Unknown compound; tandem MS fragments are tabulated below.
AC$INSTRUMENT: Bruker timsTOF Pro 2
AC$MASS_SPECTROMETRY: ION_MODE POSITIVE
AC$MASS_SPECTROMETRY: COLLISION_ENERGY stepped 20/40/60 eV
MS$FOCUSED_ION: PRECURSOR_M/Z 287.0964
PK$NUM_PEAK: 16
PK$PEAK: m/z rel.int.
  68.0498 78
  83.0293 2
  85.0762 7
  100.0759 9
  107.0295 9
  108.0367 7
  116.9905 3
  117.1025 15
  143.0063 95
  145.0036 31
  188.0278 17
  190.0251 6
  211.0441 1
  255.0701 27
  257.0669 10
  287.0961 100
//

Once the [M+H]+ adduct is accounted for, M = 287.0964 - 1.0073 = 286.0891 Da.
Against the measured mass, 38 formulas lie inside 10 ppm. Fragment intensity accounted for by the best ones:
C8H13F3N4O4 +0.8 ppm, 82%
C13H16ClFN2O2 +2.4 ppm, 83%
C12H16FN2O3P +3.0 ppm, 83%
C11H12F2N4O3 +4.8 ppm, 49%
C6H13ClF2N8O +7.8 ppm, 77%
Both C13H16ClFN2O2 and C12H16FN2O3P annotate the same product ions, yet the formula is C13H16ClFN2O2 (+2.4 ppm, RDBE 6).
Main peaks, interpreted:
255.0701 C12H13ClFN2O+, loss of methanol (CH4O)
188.0278 C8H8ClFNO+, loss of C5H9NO
143.0063 C7H5ClF+, loss of C6H12N2O2
117.1025 C5H13N2O+, loss of C8H4ClFO
68.0498 C4H6N+, loss of C9H11ClFNO2
Candidate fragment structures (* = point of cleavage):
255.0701 *C1CNCC1NC(=O)Cc1ccc(F)cc1Cl
188.0278 *NC(=O)Cc1ccc(F)cc1Cl
143.0063 *Cc1ccc(F)cc1Cl
117.1025 *NC1CNCC1OC
With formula C13H16ClFN2O2, the structure that explains the spectrum is COC1CNCC1NC(=O)Cc1ccc(F)cc1Cl.
